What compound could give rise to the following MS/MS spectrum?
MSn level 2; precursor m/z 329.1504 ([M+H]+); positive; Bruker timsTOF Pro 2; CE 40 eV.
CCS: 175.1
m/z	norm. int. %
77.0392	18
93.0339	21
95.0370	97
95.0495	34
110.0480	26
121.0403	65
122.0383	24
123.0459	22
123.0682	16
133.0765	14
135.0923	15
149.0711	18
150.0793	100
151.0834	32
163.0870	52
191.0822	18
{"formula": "C18H20N2O4", "smiles": "CCOc1ccccc1OCC(=O)N1CC(C)Oc2ncccc21"}
